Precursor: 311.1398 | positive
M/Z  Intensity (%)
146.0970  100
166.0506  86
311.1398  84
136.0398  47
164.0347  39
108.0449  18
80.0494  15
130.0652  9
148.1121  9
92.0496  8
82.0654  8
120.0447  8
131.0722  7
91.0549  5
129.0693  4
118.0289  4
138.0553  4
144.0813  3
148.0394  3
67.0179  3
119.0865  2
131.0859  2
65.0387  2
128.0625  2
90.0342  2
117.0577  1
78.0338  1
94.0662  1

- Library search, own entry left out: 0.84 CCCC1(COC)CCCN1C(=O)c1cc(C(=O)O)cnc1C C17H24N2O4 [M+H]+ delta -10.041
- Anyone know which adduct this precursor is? [M+H]+
- Which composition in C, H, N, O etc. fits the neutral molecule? C18H18N2O3
- Molecular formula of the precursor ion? C18H19N2O3+
- Give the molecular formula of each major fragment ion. 166.0506 C8H8NO3+; 164.0347 C8H6NO3+; 146.0970 C10H12N+; 136.0398 C7H6NO2+; 108.0449 C6H6NO+
- Name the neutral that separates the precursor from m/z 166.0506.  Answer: C10H11N
- Any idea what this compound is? 6-methyl-5-(4-methyl-1,2,3,4-tetrahydroisoquinoline-2-carbonyl)pyridine-3-carboxylic acid
- Predicted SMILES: Cc1ncc(C(=O)O)cc1C(=O)N1Cc2ccccc2C(C)C1
- Instrument: Bruker timsTOF Pro 2
- CE: 20/40/60 eV combined
- Collision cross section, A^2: 177.6
